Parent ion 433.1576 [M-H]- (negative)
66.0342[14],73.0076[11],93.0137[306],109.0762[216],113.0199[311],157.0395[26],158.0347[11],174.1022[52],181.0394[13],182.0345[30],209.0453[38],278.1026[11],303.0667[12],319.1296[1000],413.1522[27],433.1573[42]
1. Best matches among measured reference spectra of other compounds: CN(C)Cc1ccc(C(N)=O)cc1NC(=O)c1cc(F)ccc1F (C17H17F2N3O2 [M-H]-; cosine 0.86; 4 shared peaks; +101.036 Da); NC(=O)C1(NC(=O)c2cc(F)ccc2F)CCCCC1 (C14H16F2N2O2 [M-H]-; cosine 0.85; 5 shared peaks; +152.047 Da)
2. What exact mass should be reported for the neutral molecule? 434.1667
3. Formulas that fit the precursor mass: C19H29Cl2FN4O2 (-0.7 ppm), C26H19FN6 (-1.5 ppm), C25H26N2O3S (-3.5 ppm), C23H20F2N6O (-4.1 ppm), C25H23F5O (-4.7 ppm); 98 CHNOPSFCl formulas within 5 ppm
4. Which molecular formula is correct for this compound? C23H20F2N6O
5. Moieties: amide, aniline nitrogen, benzene ring, pyrazole, aryl fluoride
6. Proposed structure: Cc1nn(-c2ccc(Nc3ccc(NC(=O)c4c(F)cccc4F)cc3)nn2)c(C)c1C
7. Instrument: Orbitrap ID-X
8. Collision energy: merged NCE 20/30/60
